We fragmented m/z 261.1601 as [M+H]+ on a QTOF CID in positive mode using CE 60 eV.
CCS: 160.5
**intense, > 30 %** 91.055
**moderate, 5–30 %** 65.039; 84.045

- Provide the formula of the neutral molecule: C15H20N2O2
- Major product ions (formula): 91.055 C7H7+; 84.045 C4H6NO+
- Functional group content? amide, lactam, benzene ring
- Elucidated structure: CCC(CNC(=O)C1CCC(=O)N1)c1ccccc1
